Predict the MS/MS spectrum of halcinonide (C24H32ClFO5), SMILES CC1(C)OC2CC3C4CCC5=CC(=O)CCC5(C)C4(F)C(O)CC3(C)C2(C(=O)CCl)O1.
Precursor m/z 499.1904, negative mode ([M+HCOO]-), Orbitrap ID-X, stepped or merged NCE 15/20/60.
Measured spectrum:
Tall, > 30 % at m/z 44.9977 / 453.1832 [C24H31ClFO5-].
Medium, 5–30 % at m/z 123.0806 [C8H11O-] / 433.1771 [C24H30ClO5-] / 499.1888.
